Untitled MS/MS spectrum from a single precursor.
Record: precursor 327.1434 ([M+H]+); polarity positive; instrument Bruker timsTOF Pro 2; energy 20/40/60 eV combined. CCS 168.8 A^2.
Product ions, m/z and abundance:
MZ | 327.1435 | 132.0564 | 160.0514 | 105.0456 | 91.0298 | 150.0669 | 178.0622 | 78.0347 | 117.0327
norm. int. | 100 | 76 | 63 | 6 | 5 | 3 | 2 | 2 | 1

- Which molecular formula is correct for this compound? C15H17F3N4O
- Structure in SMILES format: Cn1cnc2c(C(=O)N3CCCC(CC(F)(F)F)C3)ccnc21
